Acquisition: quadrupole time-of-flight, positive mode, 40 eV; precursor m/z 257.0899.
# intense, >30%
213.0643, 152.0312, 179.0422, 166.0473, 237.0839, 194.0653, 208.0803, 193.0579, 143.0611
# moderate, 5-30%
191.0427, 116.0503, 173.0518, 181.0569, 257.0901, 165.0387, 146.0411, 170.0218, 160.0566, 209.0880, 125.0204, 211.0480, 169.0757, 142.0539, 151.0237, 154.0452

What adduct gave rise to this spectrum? [M+H]+. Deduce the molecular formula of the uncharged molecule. C12H11F3N2O. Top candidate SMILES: N#Cc1ccc(N2CCOCC2)cc1C(F)(F)F.
